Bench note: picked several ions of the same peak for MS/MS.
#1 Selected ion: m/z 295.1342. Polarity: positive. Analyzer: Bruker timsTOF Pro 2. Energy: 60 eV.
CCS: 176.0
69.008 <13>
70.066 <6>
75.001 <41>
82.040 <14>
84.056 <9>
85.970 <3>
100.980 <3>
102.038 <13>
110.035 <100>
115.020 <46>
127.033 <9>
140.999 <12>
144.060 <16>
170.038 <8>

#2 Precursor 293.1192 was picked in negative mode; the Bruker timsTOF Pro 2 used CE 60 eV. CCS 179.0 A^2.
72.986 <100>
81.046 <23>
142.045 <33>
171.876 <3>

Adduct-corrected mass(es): 294.1269 from 295.1342 as [M+H]+, 294.1265 from 293.1192 as [M-H]-.
formula	C12H18N6OS
fragments	from the [M+H]+ precursor, 144.060 C5H10N3S+, 127.033 C5H7N2S+, 110.035 C4H4N3O+, 84.056 C3H6N3+, 82.040 C3H4N3+
smiles	CCCc1nnc(NC(=O)Nc2cnn(CCC)c2)s1
